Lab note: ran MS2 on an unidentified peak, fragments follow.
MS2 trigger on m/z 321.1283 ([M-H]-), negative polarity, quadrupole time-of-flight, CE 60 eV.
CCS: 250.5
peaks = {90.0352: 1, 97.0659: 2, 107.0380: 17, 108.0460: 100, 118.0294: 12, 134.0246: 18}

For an [M-H]- ion, the uncharged species has mass 321.1283 + 1.0073 = 322.1356 Da.
We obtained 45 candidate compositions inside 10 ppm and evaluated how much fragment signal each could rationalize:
C14H16F2N6O +0.7 ppm, 100%
C16H22N2O3S +1.4 ppm, 100%
C11H17F3N6O2 -2.9 ppm, 100%
C12H21F2N4O2P -4.5 ppm, 100%
C16H19FN2O4 +8.4 ppm, 100%
No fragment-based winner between C16H22N2O3S and C14H16F2N6O; C16H22N2O3S is assigned (+1.4 ppm, RDBE 7).
Breaking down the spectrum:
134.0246 C7H4NO2-, loss of C9H17NOS
118.0294 C7H4NO-, loss of C9H17NO2S
108.0460 C6H6NO-, loss of C10H15NO2S
107.0380 C6H5NO-, loss of C10H16NO2S
Fragmentation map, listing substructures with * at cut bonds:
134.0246 *C(=O)Nc1ccccc1O
118.0294 *C(=O)Nc1ccccc1*
108.0460 *Nc1ccccc1O
107.0380 *Nc1ccccc1O
In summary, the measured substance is CC(C)(C)CC(=O)N1CSCC1C(=O)Nc1ccccc1O, of composition C16H22N2O3S.
